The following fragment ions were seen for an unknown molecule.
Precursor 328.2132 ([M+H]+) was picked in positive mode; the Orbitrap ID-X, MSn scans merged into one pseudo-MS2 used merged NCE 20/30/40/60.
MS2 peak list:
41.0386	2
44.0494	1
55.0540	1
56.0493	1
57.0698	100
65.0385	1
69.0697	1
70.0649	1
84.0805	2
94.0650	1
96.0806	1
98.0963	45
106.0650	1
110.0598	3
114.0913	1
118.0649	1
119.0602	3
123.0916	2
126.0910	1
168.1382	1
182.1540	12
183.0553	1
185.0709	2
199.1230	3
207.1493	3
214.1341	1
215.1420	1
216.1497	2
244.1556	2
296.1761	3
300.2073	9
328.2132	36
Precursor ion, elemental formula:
C18H26N5O+
Informative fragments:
57.0698 = butyl cation
MolecularFormula:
C18H25N5O
Calc. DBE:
9
Substructures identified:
amide, pyridine, piperidine
Annotation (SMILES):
CC(C)(C)C(=O)N1CCC(Cn2cc(-c3ccccn3)nn2)CC1
